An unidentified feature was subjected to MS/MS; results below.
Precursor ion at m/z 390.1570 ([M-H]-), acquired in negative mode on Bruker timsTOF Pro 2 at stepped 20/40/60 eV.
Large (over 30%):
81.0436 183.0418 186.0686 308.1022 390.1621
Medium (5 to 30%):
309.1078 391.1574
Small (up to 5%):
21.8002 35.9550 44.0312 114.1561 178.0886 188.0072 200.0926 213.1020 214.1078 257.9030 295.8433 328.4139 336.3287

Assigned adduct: [M-H]-. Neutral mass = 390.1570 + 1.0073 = 391.1643 Da.
Searched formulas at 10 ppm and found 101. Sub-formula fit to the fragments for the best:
C21H21N5O3 -0.4 ppm, 61%
C15H22N9O2P +2.2 ppm, 59%
C16H24F3N5OS -2.8 ppm, 60%
C16H21F4N5O2 +2.9 ppm, 60%
Candidate C21H21N5O3 preferred (-0.4 ppm, RDBE 14); candidates such as C16H21F4N5O2 achieve the same coverage only with more heteroatom kinds.
Interpretation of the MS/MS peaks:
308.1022 C17H14N3O3-, loss of C4H6N2
186.0686 C10H8N3O-, loss of C11H12N2O2
Bond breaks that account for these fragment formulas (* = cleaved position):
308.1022 *c1ccc(C(N)=O)cc1NC(=O)c1cccc(NC(=O)CC)c1
186.0686 *c1cnn(-c2ccc(C(N)=O)cc2*)c1
The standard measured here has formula C21H21N5O3 and structure CCC(=O)Nc1cccc(C(=O)Nc2cc(C(N)=O)ccc2-n2cc(C)cn2)c1.
